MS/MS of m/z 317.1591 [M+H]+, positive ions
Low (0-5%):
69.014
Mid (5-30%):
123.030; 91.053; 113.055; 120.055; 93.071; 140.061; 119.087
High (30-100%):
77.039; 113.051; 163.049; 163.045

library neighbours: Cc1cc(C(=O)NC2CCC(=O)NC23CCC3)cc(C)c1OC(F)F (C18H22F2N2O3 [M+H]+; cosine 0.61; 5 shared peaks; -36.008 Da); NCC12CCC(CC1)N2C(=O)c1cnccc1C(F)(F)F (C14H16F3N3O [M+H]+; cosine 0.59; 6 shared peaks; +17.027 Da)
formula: C14H19F3N4O
smiles: Cn1ncc(C(F)(F)F)c1CNC(=O)C1CC2CC(N)C2C1
instrument: Bruker timsTOF Pro 2
collision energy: 60 eV
ccs: 190.6
